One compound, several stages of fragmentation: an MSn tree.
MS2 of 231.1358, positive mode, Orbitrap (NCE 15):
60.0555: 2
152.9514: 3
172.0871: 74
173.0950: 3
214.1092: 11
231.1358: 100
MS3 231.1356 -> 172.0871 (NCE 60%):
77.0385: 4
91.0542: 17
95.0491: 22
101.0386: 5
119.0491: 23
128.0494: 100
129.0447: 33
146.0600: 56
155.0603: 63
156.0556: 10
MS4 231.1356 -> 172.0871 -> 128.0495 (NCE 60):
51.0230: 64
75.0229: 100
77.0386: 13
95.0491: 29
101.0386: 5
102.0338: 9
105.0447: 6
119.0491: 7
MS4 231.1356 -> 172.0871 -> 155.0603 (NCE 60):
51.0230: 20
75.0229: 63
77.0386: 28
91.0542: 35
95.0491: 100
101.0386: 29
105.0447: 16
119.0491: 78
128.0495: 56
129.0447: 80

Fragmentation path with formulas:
C11H15N6+ -(CH5N3)-> C10H10N3+ -(CH4N2)-> C9H6N+
C11H15N6+ -(CH5N3)-> C10H10N3+ -(H3N)-> C10H7N2+
ADDUCT	[M+H]+
FORMULA	C11H14N6
NAME	Sardomozide
SMILES	N=C(N)c1cccc2c1CCC2=NN=C(N)N
